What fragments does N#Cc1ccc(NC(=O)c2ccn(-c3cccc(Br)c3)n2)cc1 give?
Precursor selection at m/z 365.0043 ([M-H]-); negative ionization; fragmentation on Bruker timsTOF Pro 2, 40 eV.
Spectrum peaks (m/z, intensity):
INTENSE [>30%]: 78.918, 220.972
MODERATE [5-30%]: 141.046, 169.961
